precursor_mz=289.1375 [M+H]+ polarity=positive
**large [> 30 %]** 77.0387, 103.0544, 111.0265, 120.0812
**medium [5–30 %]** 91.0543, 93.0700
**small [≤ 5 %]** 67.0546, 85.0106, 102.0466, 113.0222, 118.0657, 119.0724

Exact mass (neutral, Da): 288.1296. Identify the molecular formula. C16H20N2OS. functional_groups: amide; primary amine; benzene ring; thiophene. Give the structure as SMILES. CN(CCc1cccs1)C(=O)C(N)Cc1ccccc1. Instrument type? Bruker timsTOF Pro 2. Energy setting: 60 eV. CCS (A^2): 164.1.
